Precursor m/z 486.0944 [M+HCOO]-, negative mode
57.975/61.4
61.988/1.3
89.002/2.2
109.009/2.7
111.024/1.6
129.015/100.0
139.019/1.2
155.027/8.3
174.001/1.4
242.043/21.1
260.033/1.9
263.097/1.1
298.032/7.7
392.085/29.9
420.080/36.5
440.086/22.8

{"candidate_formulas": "C22H17F2N3O3S (+0.7 ppm), C20H19F4N3S2 (+1.2 ppm), C25H19N3OS2 (-1.7 ppm), C12H18F3N9O2S2 (-3.4 ppm), C20H14F3N7S (-4.9 ppm); 139 CHNOPSFCl formulas within 5 ppm", "formula": "C22H17F2N3O3S", "smiles": "Cc1nc2scc(-c3cccc(NC(=O)COc4ccc(F)cc4F)c3)n2c(=O)c1C", "instrument": "Orbitrap ID-X", "collision_energy": "NCE 15/20/60 merged"}
